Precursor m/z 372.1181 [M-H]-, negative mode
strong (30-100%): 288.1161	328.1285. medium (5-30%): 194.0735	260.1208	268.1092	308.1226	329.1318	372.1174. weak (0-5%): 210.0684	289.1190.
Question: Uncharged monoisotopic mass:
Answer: 373.1249
Question: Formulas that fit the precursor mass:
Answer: C16H18F3N3O4 (+1.2 ppm), C14H20F5N3OS (+1.7 ppm), C14H23F4N3S2 (-4.2 ppm); 103 CHNOPSFCl formulas within 10 ppm
Question: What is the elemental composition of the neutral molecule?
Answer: C16H18F3N3O4
Question: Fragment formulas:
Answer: 328.1285 C15H17F3N3O2-; 268.1092 C15H14N3O2-; 194.0735 C9H9FN3O-
Question: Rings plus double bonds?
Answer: 8
Question: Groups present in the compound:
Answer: carboxylic acid; amide; furan; pyrazole; trifluoromethyl
Question: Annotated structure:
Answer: CCc1oc(C(=O)NC(c2c(C)nn(C)c2C)C(F)(F)F)cc1C(=O)O
Question: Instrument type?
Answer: Bruker timsTOF Pro 2
Question: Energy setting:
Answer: 20 eV
Question: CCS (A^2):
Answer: 194.8
